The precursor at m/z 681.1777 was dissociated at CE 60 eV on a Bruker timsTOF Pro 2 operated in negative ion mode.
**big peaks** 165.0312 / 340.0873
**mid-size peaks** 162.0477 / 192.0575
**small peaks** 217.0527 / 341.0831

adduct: [2M-H]-
neutral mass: 341.0924
formula: C16H12FN5O3
fragments: 162.0477 C8H5FN3-
rdbe: 13
smiles: O=C(NCc1nc(-c2ccc(F)cc2)n[nH]1)c1ccc([N+](=O)[O-])cc1
